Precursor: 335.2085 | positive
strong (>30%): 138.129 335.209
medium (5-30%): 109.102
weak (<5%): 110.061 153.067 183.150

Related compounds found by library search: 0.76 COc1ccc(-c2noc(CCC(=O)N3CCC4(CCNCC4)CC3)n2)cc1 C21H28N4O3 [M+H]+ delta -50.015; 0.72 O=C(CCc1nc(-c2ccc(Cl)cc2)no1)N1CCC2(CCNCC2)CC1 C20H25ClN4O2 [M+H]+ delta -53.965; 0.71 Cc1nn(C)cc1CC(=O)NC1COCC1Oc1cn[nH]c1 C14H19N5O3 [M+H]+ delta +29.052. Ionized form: [M+H]+. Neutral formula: C17H26N4O3. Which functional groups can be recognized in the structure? amide, secondary amine, piperidine, pyrimidine. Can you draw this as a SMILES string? C(=O)(NCc1cn(CC)c(=O)[nH]c1=O)C1NCCC2CCCCC21. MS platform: Bruker timsTOF Pro 2. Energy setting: stepped 20/40/60 eV. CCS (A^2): 182.6.
